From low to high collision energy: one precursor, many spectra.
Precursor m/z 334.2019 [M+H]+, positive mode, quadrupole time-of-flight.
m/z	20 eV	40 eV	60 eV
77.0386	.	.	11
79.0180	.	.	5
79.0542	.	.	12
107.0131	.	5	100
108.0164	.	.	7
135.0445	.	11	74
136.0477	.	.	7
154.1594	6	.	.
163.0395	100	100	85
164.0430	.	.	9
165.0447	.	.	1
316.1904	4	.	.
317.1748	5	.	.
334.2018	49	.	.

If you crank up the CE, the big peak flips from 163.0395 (C9H7O3+) to 107.0131 (C6H3O2+).
Q: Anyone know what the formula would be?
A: C19H27NO4
Q: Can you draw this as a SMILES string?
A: c1c(C(=O)NCC(CO)CC2CCCCC2)ccc2c1OCCO2
